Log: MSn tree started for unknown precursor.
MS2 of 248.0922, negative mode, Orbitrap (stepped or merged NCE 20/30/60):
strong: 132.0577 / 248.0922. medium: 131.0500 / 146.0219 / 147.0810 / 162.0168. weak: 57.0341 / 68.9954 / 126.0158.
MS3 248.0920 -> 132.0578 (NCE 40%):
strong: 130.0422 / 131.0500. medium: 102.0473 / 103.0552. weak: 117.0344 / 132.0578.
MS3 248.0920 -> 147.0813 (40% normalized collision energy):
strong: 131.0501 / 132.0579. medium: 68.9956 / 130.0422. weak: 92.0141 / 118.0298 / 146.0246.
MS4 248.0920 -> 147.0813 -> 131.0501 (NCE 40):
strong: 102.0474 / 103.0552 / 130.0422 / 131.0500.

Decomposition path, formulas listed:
C13H14NO4- -(C4H6NO3)-> C9H8O-
C13H14NO4- -(C3H3NO3)-> C10H11O- -(CH4)-> C9H7O-
{"adduct": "[M-H]-", "formula": "C13H15NO4", "smiles": "COc1ccc(C2C(C(=O)O)CC(=O)N2C)cc1"}
